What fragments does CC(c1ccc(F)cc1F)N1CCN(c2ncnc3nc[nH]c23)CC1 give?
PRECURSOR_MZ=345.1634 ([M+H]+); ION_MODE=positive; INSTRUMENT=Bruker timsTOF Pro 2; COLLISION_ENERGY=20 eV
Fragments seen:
strong (>30%): 141.052 [C8H7F2+] 205.120 [C9H13N6+] 345.164 [C17H19F2N6+]
medium (5-30%): 162.078 [C7H8N5+] 203.105 [C9H11N6+]
CCS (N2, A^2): 180.5
